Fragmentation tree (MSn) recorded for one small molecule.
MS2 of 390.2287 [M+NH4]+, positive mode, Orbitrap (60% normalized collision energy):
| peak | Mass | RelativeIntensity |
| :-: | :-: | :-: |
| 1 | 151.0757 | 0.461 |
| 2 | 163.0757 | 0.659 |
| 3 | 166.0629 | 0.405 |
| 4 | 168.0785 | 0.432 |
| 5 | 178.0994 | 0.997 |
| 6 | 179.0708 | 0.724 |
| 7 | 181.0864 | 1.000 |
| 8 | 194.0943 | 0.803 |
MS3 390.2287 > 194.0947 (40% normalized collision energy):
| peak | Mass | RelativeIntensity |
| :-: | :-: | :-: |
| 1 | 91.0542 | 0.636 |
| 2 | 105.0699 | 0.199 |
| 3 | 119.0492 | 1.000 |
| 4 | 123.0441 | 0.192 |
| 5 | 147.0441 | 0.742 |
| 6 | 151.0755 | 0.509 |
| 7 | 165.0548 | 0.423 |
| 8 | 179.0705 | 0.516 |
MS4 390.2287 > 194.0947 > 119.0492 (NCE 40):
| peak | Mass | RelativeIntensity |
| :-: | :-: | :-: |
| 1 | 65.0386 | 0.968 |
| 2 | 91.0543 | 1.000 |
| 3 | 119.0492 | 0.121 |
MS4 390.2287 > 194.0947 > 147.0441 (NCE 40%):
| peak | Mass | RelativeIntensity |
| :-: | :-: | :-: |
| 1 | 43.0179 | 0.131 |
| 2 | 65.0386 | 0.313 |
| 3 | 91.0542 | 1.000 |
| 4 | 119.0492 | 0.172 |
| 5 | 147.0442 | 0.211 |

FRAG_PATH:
C22H32NO5+ -(C11H18NO2)-> C11H14O3+ -(C3H7O2)-> C8H7O+
C22H32NO5+ -(C11H18NO2)-> C11H14O3+ -(C2H7O)-> C9H7O2+
1. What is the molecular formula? C22H28O5
2. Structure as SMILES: C=CCc1ccc(OC(C)Cc2cc(OC)c(OC)c(OC)c2)c(OC)c1
